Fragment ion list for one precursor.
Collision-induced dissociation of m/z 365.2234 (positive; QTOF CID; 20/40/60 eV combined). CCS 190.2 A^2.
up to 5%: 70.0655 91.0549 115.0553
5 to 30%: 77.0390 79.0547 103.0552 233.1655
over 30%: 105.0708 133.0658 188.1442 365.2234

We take [M+H]+, so the intact neutral weighs 365.2234 - 1.0073 = 364.2161 Da.
Filtering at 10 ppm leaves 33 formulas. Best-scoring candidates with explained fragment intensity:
C16H28N8S +1.0 ppm, 100%
C23H28N2O2 +2.9 ppm, 100%
C18H29ClN6 +5.2 ppm, 100%
C18H26F2N6 -7.1 ppm, 100%
Although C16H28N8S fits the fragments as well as C23H28N2O2 does, the formula is C23H28N2O2 (+2.9 ppm, RDBE 11).
Consistent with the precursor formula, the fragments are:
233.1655 C14H21N2O+, loss of C9H8O
188.1442 C13H18N+, loss of C10H11NO2
133.0658 C9H9O+, loss of C14H20N2O
105.0708 C8H9+, loss of C15H20N2O2
79.0547 C6H7+, loss of C17H22N2O2
Matched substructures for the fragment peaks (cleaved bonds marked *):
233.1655 *NC(=O)CN1CCCC1Cc1ccccc1C
188.1442 *CN1CCCC1Cc1ccccc1C
133.0658 *C1CCOc2ccccc21
105.0708 *Cc1ccccc1C
The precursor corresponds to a C23H28N2O2 species with structure Cc1ccccc1CC1CCCN1CC(=O)NC1CCOc2ccccc21.
